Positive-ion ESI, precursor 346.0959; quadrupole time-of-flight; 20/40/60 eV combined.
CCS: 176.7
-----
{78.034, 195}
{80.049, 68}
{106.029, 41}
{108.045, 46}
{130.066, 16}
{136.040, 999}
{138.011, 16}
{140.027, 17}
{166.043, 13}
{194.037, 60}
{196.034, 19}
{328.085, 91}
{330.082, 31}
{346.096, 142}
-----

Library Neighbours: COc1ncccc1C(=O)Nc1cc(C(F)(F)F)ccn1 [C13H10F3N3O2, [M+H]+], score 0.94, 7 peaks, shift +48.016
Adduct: [M+H]+
Neutral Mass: 345.0880
Formula: C17H16ClN3O3
Precursor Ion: C17H17ClN3O3+
Fragments: 328.085 C17H15ClN3O2+, 136.040 C7H6NO2+, 78.034 C5H4N+
Neutral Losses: H2O (water) to 328.085
Smiles: COc1ncccc1C(=O)NC1CCN(c2ccccc2Cl)C1=O
